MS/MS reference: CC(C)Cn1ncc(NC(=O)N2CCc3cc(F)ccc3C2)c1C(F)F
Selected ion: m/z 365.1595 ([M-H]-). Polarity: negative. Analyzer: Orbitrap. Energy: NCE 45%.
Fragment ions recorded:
121.077;63 C7H9N2-
133.028;92
146.041;31 C9H5FN-
148.088;41 C8H10N3-
160.038;100
217.060;81
297.154;58
298.138;38 C17H17FN3O-
